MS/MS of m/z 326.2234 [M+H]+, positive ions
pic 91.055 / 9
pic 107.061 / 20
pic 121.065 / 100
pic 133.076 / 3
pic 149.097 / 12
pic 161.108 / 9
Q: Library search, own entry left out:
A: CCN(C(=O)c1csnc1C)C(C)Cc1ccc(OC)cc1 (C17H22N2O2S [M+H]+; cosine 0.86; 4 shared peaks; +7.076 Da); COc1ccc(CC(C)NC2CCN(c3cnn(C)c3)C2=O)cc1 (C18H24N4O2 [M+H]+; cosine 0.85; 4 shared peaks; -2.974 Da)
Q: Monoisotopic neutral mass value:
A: 325.2154
Q: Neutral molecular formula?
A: C20H27N3O
Q: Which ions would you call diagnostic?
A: 91.055 = benzyl/tropylium
Q: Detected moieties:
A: methoxy, secondary amine, benzene ring, pyridine, piperidine
Q: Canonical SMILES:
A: CCC(NC1CCN(c2ccccn2)CC1)c1cccc(OC)c1
Q: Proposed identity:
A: N-[1-(3-methoxyphenyl)propyl]-1-(pyridin-2-yl)piperidin-4-amine
Q: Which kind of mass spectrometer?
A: Bruker timsTOF Pro 2
Q: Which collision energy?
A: 40 eV
Q: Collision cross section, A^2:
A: 178.3
